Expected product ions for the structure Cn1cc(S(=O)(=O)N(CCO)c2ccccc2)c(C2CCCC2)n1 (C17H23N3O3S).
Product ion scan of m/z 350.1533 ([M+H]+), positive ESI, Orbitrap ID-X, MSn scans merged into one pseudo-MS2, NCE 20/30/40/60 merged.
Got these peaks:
5 to 30%: 77.0385 [C6H5+] 79.0541 [C6H7+] 105.0446 [C6H5N2+] 118.0650 [C8H8N+] 151.1229 [C9H15N2+] 350.1531 [C17H24N3O3S+]. over 30%: 51.0229 95.0491 106.0650 [C7H8N+] 109.0758 [C6H9N2+] 120.0806 [C8H10N+] 137.0833 [C8H11NO+].
